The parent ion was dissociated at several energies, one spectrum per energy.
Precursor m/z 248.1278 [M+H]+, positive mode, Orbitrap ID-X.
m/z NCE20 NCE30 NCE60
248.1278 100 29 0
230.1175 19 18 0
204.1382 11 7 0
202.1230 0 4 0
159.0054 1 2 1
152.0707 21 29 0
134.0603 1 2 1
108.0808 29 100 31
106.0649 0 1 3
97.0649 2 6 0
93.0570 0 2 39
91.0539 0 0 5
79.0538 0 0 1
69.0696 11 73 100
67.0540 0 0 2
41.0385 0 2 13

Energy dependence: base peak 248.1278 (C14H18NO3+) at low CE -> 69.0696 (C5H9+) at high CE.
Q: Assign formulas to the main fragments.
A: 230.1175 C14H16NO2+; 204.1382 C13H18NO+; 152.0707 C8H10NO2+; 108.0808 C7H10N+; 93.0570 C6H7N+; 69.0696 C5H9+; 41.0385 C3H5+
Q: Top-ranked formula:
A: C14H17NO3
Q: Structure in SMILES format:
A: Cc1cc(NC(=O)C2CCCC2)ccc1C(=O)O
